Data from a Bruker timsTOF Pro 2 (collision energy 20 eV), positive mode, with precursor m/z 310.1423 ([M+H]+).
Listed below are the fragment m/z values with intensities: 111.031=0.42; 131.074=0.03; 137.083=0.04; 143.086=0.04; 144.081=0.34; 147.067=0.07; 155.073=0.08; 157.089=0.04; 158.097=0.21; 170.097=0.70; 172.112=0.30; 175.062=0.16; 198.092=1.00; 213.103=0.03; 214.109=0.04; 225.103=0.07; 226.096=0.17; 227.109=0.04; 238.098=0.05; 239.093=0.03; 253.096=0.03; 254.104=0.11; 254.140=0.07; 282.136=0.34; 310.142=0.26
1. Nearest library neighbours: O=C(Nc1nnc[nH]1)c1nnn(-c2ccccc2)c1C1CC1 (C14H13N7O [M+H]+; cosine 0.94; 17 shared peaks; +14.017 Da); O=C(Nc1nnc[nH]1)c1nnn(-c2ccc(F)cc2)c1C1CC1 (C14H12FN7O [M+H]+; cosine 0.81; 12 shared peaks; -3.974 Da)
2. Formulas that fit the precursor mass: C14H19F4NO2 (-0.5 ppm), C12H24NO6P (+2.9 ppm), C15H15N7O (+3.9 ppm), C12H19N7OS (-7.0 ppm); 33 CHNOPSFCl formulas within 10 ppm
3. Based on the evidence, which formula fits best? C15H15N7O
4. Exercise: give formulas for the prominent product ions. 239.093 C13H11N4O+, 226.096 C13H12N3O+, 111.031 C3H3N4O+
5. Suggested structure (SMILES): c1cc(-n2nnc(C(=O)Nc3nnc[nH]3)c2C2CC2)ccc1C
